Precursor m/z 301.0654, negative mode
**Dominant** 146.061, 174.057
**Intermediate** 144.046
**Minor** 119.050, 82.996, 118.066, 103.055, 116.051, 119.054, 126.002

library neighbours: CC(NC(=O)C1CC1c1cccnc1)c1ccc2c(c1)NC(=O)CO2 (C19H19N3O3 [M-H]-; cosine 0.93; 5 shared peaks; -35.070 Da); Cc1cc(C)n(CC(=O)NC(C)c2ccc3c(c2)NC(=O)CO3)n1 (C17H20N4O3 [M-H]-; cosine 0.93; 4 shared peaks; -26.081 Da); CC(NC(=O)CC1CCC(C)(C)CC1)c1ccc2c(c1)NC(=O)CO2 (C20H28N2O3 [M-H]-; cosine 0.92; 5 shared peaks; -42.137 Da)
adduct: [M-H]-
candidate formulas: C9H13F3N2O6 (+0.3 ppm), C15H14N2O3S (+0.5 ppm), C11H17ClF2O5 (-1.9 ppm), C9H20Cl2N4OS (-2.7 ppm); 60 CHNOPSFCl formulas within 10 ppm
formula: C15H14N2O3S
fragments: 174.057 C10H8NO2-; 146.061 C9H8NO-; 144.046 C9H6NO-
groups: amide; lactam; benzene ring; thiophene
smiles: CC(NC(=O)c1cccs1)c1ccc2c(c1)NC(=O)CO2
instrument: Bruker timsTOF Pro 2
collision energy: 40 eV
ccs: 178.1
